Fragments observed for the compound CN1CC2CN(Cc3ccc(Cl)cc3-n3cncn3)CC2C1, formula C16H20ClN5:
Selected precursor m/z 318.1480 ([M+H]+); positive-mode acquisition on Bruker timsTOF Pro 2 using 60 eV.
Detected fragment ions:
- Tall (above 30% of base peak): 157.0638
- Medium (5-30%): 98.0980, 102.0483, 111.9948, 192.0343
Collision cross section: 195.9
